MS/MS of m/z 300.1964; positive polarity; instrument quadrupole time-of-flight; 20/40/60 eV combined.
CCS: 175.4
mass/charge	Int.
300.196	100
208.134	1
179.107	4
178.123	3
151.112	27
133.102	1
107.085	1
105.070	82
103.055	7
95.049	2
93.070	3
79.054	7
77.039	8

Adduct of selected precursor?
[M+H]+
So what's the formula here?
C19H25NO2
Propose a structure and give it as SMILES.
Cc1ccccc1CNC(=O)C12CC3CC(CC(O)(C3)C1)C2
